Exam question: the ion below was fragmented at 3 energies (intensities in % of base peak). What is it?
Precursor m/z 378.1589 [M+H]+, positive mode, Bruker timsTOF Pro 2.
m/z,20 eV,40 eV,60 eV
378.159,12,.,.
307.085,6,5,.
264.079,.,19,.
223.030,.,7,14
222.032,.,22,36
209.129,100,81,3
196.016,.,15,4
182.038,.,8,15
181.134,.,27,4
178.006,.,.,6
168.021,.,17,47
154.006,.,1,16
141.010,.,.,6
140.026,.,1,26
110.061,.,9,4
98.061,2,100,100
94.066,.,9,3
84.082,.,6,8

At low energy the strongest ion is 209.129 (C11H17N2O2+), but at high energy 98.061 (C5H8NO+) outgrows it.
FORMULA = C19H24ClN3O3
SMILES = O=C(N1CCCC1)N1CCCC(C(=O)N2CCOc3ccc(Cl)cc32)C1
